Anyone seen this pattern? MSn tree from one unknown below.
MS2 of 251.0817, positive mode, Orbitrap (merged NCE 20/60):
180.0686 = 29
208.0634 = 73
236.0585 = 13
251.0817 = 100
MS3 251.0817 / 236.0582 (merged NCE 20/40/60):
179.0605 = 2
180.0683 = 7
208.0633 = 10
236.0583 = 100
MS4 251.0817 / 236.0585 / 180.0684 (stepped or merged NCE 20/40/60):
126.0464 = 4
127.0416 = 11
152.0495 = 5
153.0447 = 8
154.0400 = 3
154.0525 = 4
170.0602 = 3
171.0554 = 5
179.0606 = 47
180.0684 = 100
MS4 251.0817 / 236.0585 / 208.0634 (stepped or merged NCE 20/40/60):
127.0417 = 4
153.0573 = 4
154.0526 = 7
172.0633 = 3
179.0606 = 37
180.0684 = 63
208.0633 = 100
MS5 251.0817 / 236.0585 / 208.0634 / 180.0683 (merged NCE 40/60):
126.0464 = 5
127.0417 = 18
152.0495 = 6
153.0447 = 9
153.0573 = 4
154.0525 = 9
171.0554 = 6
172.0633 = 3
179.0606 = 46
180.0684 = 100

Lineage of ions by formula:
C15H11N2O2+, minus CH3 gives C14H8N2O2+, minus C2O2 gives C12H8N2+
C15H11N2O2+, minus CH3 gives C14H8N2O2+, minus CO gives C13H8N2O+, minus CO gives C12H8N2+
1. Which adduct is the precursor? [M+H]+
2. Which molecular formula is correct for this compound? C15H10N2O2
3. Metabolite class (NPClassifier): Alkaloids / Tryptophan alkaloids
4. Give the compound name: 9-Methoxycanthin-6-one
5. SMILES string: COc1ccc2c3ccnc4ccc(=O)n(c2c1)c43
6. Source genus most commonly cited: Eurycoma
